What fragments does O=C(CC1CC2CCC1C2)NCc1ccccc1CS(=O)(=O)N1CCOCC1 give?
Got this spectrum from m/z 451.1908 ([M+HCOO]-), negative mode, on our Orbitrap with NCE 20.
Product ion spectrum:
# abundant (over 30%)
44.998
# less abundant (5 to 30%)
150.023 [C4H8NO3S-],405.186 [C21H29N2O4S-]
# low abundance (up to 5%)
63.962 [O2S-],318.117 [C17H20NO3S-]
